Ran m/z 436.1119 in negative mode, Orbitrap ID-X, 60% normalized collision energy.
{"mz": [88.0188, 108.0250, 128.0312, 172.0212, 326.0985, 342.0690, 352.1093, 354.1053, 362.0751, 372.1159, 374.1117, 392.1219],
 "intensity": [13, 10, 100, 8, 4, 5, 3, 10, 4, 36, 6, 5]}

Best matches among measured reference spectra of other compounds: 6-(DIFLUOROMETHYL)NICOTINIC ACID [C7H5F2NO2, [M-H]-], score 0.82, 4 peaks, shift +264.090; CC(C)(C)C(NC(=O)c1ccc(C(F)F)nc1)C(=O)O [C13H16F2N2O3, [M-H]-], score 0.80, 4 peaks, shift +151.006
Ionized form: [M-H]-
Composition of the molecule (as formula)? C22H22ClF2NO4
Exercise: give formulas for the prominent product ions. 372.1159 C21H20ClFNO2-; 354.1053 C21H18ClFNO-; 172.0212 C7H4F2NO2-; 128.0312 C6H4F2N-; 108.0250 C6H3FN-
Compound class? Anilides
Structure, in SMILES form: CC1(C)CCC(C)(C)c2c1cc(C(=O)Nc1cc(F)c(C(=O)O)c(F)c1)c(O)c2Cl
